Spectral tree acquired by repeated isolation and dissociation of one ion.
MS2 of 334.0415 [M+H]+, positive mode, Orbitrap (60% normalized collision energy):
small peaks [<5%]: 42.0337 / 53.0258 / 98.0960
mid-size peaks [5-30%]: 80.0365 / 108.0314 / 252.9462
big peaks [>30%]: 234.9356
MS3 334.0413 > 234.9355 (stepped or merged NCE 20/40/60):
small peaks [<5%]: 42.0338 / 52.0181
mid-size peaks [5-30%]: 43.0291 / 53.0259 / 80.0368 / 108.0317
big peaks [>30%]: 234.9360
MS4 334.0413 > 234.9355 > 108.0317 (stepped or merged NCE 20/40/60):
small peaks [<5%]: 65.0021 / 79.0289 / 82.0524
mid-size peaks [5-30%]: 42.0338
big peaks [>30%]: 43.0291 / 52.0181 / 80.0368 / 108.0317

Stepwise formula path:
C11H17IN3O+ -(C6H13N)-> C5H4IN2O+ -(I)-> C5H4N2O+
Formula	C11H16IN3O
Smiles	CC1CCCN(C(=O)c2nn(C)cc2I)C1
